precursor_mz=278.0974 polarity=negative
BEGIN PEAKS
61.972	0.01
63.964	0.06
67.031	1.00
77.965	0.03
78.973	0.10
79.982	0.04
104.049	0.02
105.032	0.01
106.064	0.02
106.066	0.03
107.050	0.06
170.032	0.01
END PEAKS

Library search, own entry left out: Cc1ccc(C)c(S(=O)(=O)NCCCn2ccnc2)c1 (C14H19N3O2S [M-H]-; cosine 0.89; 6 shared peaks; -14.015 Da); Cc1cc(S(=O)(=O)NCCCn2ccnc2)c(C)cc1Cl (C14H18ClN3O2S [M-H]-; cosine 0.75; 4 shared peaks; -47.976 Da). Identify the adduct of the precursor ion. [M-H]-. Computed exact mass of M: 279.1041. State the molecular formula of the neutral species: C13H17N3O2S. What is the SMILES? Cc1ccc(S(=O)(=O)NCCCn2ccnc2)cc1. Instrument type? Bruker timsTOF Pro 2. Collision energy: 60 eV. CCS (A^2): 167.3.
